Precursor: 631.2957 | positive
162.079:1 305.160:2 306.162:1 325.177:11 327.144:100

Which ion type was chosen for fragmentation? [2M+Na]+. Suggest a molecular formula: C15H20N4O3. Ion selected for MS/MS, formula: C30H40N8NaO6+. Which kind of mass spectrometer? Bruker timsTOF Pro 2. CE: stepped 20/40/60 eV. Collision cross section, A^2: 261.8.
